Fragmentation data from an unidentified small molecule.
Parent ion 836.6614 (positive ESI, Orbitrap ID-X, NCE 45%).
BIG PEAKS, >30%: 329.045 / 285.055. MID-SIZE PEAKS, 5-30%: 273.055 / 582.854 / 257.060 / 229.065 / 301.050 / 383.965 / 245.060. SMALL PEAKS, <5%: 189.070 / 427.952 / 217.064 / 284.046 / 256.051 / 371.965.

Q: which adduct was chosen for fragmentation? [M+H]+. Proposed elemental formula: C20H8I4O5. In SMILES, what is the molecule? O=C1OC2(c3ccccc31)c1cc(I)c(O)c(I)c1Oc1c2cc(I)c(O)c1I. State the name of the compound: Erythrosin B.
